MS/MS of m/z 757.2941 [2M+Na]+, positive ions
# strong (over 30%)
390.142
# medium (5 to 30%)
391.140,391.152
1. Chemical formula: C20H21N3O4
2. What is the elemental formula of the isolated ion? C40H42N6NaO8+
3. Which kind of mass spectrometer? Bruker timsTOF Pro 2
4. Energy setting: 20 eV
5. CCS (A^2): 261.4
